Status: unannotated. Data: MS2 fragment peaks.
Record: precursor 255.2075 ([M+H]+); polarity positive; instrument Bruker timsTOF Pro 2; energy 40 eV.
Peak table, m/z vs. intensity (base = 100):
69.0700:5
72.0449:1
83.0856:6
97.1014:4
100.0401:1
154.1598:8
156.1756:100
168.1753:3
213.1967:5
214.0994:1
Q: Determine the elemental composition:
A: C14H26N2O2
Q: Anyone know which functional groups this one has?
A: amide
Q: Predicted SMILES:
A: CCC1(CC)CCCN(C(=O)CNC(C)=O)CC1
